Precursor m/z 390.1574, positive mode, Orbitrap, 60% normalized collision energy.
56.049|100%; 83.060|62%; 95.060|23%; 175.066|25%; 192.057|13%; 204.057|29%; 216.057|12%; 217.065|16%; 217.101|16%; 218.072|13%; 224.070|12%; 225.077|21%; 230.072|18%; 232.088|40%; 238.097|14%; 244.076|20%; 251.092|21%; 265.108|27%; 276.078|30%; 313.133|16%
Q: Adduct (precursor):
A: [M+H]+
Q: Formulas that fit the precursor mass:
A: C18H20FN5O4 (+0.5 ppm), C10H21F6N5O4 (+0.9 ppm), C15H24ClF4N3O2 (+2.1 ppm), C15H26F3NO5S (+4.5 ppm), C14H28FNO8S (-4.7 ppm); 51 CHNOPSFCl formulas within 5 ppm
Q: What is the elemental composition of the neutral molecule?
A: C18H20FN5O4
Q: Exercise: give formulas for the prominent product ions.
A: 276.078 C13H11FN3O3+; 232.088 C12H11FN3O+; 204.057 C10H7FN3O+; 83.060 C4H7N2+; 56.049 C3H6N+
Q: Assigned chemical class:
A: Organoheterocyclic compounds > Diazanaphthalenes > Naphthyridines
Q: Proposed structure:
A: CON=C1CN(c2nc3c(cc2F)c(=O)c(C(=O)O)cn3C2CC2)CC1CN
Q: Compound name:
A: Gemifloxacin
